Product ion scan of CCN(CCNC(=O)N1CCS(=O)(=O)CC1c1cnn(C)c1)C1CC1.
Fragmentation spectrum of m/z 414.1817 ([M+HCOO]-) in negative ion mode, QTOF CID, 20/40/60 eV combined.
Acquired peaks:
Large [>30%]	214.0657 [C8H12N3O2S-]
Medium [5-30%]	95.0614 [C5H7N2-],368.1760 [C16H26N5O3S-]
Small [<5%]	81.0448 [C4H5N2-],122.0743
CCS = 197.5
